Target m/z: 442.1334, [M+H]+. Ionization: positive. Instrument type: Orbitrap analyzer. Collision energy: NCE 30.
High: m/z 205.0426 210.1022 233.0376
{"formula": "C24H19N5O2S", "rdbe": "18", "groups": "amide, benzene ring, pyridine, thiophene, imidazole", "smiles": "CC(C(=O)Nc1ccccc1-c1cn2ccccc2n1)n1nc(-c2cccs2)ccc1=O"}
